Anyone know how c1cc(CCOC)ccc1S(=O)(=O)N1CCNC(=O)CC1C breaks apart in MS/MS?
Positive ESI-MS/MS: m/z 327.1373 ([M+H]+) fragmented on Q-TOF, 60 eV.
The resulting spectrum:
strong: m/z 77.039 / 103.055
medium: m/z 69.034 / 70.065 / 79.054 / 91.055 / 102.047 / 105.070 / 112.076 / 120.058 / 135.081 / 163.087
